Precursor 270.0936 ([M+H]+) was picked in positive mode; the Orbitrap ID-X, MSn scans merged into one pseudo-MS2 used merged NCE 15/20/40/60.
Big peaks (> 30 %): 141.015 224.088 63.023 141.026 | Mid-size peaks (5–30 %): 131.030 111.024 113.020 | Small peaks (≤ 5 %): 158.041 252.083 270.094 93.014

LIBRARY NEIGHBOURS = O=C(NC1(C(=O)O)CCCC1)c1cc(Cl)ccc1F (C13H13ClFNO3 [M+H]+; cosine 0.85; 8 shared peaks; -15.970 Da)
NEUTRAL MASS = 269.0863
FORMULA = C13H13F2NO3
SMILES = O=C(NC1(C(=O)O)CCCC1)c1cc(F)ccc1F
